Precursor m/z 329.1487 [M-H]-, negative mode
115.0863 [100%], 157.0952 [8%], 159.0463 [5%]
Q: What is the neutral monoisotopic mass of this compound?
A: 330.1555
Q: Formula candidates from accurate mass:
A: C16H21F3N2O2 (+1.4 ppm), C10H26N4O6S (-4.0 ppm), C11H24F2N4O3S (+6.8 ppm); 45 CHNOPSFCl formulas within 10 ppm
Q: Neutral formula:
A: C16H21F3N2O2
Q: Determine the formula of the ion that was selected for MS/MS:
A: C16H20F3N2O2-
Q: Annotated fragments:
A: 115.0863 C5H11N2O-
Q: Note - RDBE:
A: 6
Q: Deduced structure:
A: CC(=O)NC(C(=O)NCCc1ccc(C(F)(F)F)cc1)C(C)C
Q: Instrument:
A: Bruker timsTOF Pro 2
Q: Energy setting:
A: 60 eV
Q: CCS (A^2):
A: 178.8
